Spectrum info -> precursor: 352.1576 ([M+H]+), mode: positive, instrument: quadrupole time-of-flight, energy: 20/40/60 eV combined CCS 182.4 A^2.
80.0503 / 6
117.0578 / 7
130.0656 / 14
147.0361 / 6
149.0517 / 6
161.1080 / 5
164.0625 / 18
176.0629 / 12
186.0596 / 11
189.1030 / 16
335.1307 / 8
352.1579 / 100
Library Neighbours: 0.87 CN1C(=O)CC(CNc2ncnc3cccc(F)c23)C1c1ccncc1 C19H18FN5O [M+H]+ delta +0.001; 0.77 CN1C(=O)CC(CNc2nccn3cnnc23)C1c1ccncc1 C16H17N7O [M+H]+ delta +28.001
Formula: C19H18FN5O
Groups: lactam; benzene ring; pyridine; pyrimidine; aryl fluoride
Smiles: C1C(=O)N(C)C(c2ccncc2)C1CNc1ncnc2ccc(F)cc12
Name: (4S,5R)-4-{[(6-fluoroquinazolin-4-yl)amino]methyl}-1-methyl-5-(pyridin-4-yl)pyrrolidin-2-one
